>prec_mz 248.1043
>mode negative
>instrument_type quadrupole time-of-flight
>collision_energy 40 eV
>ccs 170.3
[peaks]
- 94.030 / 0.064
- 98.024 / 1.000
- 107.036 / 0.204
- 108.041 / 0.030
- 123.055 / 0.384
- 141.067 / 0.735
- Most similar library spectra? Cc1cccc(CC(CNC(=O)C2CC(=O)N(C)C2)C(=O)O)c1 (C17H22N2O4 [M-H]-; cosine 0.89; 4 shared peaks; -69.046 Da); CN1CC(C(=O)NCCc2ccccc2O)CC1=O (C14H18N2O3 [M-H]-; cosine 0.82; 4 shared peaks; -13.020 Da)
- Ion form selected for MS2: [M-H]-
- Write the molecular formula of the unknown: C12H15N3O3
- Looking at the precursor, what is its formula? C12H14N3O3-
- Fragment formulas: 141.067 C6H9N2O2-, 123.055 C6H7N2O-, 98.024 C4H4NO2-
- Rings/DBs: 7
- State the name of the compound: N-[(3-hydroxypyridin-2-yl)methyl]-1-methyl-5-oxopyrrolidine-3-carboxamide
- Give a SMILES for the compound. CN1CC(C(=O)NCc2ncccc2O)CC1=O
